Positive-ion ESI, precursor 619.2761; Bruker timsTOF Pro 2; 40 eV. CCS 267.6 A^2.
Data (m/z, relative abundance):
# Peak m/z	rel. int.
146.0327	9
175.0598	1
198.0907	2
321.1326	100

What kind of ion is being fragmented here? [2M+Na]+
Deduce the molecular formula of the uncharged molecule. C16H18N4O2
Ion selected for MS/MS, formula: C32H36N8NaO4+
Report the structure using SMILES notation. Cn1ccc(NC(=O)N2CC=C(c3ccc(O)cc3)CC2)n1
What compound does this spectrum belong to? 4-(4-hydroxyphenyl)-N-(1-methyl-1H-pyrazol-3-yl)-1,2,3,6-tetrahydropyridine-1-carboxamide
